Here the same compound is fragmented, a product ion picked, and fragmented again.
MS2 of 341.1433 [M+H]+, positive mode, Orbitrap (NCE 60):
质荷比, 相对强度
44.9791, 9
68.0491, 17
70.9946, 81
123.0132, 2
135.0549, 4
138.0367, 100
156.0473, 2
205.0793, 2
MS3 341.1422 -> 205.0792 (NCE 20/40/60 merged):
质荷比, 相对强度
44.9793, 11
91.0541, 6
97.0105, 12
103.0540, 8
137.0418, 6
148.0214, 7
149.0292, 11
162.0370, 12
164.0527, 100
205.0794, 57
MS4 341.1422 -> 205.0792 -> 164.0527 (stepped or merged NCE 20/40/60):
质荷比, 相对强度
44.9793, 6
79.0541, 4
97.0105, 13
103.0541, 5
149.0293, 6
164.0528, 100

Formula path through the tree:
C18H21N4OS+ -(C7H8N2O)-> C11H13N2S+ -(C2H3N)-> C9H10NS+
1. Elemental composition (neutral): C18H20N4OS
2. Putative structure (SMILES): c1ccc2oc(N3CCN(Cc4csc(C5CC5)n4)CC3)nc2c1
